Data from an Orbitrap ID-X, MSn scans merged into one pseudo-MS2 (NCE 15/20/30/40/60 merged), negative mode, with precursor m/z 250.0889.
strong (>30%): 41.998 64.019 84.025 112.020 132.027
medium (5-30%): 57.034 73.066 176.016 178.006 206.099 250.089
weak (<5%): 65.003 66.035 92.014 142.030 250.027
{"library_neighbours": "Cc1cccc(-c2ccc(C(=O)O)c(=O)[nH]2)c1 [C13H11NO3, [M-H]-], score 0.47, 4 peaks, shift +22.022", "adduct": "[M-H]-", "formula": "C10H15F2NO4", "precursor_ion": "C10H14F2NO4-", "fragments": "206.099 C9H14F2NO2-, 176.016 C6H4F2NO3-, 132.027 C5H4F2NO-, 112.020 C5H3FNO-, 84.025 C4H3FN-, 73.066 C4H9O-, 57.034 C3H5O-, 41.998 CNO-", "diagnostic_ions": "41.998 = cyanate", "groups": "carboxylic acid; carbamate", "smiles": "CC(C)(C)OC(=O)NCC1C(C(=O)O)C1(F)F"}
